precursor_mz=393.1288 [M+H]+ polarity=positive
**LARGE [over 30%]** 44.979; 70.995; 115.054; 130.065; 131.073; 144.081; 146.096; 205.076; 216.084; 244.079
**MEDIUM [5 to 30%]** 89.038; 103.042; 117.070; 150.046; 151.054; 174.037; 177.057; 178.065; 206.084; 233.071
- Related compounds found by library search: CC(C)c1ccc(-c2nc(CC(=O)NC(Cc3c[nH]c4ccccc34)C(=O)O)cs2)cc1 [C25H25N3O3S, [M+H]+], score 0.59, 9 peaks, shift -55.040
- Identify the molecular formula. C19H24N2O3S2
- What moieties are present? carboxylic acid; amide; thioether; benzene ring; thiazole
- Inferred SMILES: CSCCC(NC(=O)Cc1csc(-c2ccc(C(C)C)cc2)n1)C(=O)O
- Instrument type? Orbitrap ID-X, MSn scans merged into one pseudo-MS2
- Energy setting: stepped or merged NCE 20/40/45/60
